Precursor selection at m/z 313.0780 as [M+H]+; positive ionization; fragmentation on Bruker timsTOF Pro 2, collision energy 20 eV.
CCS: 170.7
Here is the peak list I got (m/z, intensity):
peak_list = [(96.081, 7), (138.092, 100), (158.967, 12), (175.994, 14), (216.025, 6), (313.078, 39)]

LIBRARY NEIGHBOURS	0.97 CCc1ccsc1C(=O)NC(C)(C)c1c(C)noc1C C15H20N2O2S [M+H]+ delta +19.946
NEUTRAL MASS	312.0699
FORMULA	C14H17ClN2O2S
PRECURSOR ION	C14H18ClN2O2S+
SMILES	Cc1csc(C(=O)NC(C)(C)c2c(C)noc2C)c1Cl
